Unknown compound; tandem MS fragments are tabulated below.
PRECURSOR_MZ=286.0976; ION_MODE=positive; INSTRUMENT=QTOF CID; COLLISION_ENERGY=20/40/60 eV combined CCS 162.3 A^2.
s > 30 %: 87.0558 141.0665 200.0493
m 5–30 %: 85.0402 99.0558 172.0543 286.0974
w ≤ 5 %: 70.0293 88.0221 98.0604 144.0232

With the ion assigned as [M+H]+, the free molecule has mass 286.0976 - 1.0073 = 285.0903.
Exam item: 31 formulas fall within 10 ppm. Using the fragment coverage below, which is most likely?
C8H9F2N9O +1.8 ppm, 99%
C10H15N5O3S +2.7 ppm, 100%
C7H13F2N5O5 +6.5 ppm, 99%
Checked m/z 88.0221 again - fits C3H6NS+ under C10H15N5O3S, nothing fits under C8H9F2N9O.
Highest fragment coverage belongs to C10H15N5O3S, which deviates by +2.7 ppm and has RDBE 6.
With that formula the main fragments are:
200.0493 C7H10N3O2S+, loss of C3H6N2O
172.0543 C6H10N3OS+, loss of C4H6N2O2
141.0665 C6H9N2O2+, loss of C4H7N3OS
99.0558 C4H7N2O+, loss of C6H9N3O2S
87.0558 C3H7N2O+, loss of C7H9N3O2S
Result: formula C10H15N5O3S, SMILES CCn1c(SC(C)C(=O)N2CCNC2=O)n[nH]c1=O
